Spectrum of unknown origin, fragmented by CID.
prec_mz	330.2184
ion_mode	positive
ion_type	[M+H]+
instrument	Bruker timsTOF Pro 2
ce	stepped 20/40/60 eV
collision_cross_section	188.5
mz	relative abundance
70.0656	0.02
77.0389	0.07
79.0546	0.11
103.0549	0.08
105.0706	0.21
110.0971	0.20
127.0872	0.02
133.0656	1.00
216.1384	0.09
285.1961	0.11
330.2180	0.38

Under [M+H]+, neutral M equals 330.2184 - 1.0073 = 329.2111 Da.
How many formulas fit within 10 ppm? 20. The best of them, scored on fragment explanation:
C19H27N3O2 +2.4 ppm, 100%
C14H28ClN7 +5.0 ppm, 84%
C12H24FN9O +7.1 ppm, 100%
Candidate C19H27N3O2 preferred (+2.4 ppm, RDBE 8); candidates such as C12H24FN9O achieve the same coverage only with more heteroatom kinds.
Proposed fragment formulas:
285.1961 C18H25N2O+, loss of formamide (or NH3 + CO) (CH3NO)
133.0656 C9H9O+, loss of C10H19N3O
110.0971 C7H12N+, loss of C12H16N2O2
105.0706 C8H9+, loss of C11H19N3O2
79.0546 C6H7+, loss of C13H21N3O2
Fragment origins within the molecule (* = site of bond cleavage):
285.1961 *C1CCCN1C1CCN(C(=O)c2ccc(CC)cc2)CC1
133.0656 *C(=O)c1ccc(CC)cc1
105.0706 *c1ccc(CC)cc1
79.0546 *c1ccc(*)cc1
ID: CCc1ccc(C(=O)N2CCC(N3CCCC3C(N)=O)CC2)cc1  FORMULA: C19H27N3O2
